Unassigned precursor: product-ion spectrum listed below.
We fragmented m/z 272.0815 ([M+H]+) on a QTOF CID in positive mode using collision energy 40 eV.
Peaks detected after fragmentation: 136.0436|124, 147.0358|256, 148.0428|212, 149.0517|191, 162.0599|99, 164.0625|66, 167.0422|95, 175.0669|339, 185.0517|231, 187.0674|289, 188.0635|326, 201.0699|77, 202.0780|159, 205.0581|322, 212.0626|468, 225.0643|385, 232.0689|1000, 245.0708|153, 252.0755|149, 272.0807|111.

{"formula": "C12H9F4N3", "smiles": "Fc1ccc2ncnc(NC3CC3C(F)(F)F)c2c1"}
